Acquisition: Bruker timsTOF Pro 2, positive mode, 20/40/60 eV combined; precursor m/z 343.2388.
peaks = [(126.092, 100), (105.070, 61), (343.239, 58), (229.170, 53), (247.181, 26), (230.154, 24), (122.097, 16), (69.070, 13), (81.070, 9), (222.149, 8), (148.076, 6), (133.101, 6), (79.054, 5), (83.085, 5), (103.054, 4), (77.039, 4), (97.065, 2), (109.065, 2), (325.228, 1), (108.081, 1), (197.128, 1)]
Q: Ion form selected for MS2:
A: [M+H]+
Q: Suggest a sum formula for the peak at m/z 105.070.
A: C8H9+
Q: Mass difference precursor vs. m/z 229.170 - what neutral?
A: C6H10O2
Q: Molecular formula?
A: C21H30N2O2
Q: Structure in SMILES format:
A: C1CCCC1C(=O)NC1CCC(C(=O)NCCc2ccccc2)CC1
